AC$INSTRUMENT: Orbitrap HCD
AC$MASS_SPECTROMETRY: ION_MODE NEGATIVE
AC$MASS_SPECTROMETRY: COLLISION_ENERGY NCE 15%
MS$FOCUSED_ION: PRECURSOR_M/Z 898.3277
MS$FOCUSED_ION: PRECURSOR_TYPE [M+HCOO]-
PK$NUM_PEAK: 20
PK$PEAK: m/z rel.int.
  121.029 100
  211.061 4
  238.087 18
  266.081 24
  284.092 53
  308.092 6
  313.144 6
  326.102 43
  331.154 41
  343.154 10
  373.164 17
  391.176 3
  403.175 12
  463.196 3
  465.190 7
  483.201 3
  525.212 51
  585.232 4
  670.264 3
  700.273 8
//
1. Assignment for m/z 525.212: C29H33O9-
2. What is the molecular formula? C47H51NO14
3. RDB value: 23
4. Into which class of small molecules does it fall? Diterpenoids
5. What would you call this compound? 7-Epitaxol
6. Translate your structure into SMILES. CC(=O)OC1C(=O)C2(C)C(O)CC3OCC3(OC(C)=O)C2C(OC(=O)c2ccccc2)C2(O)CC(OC(=O)C(O)C(NC(=O)c3ccccc3)c3ccccc3)C(C)=C1C2(C)C
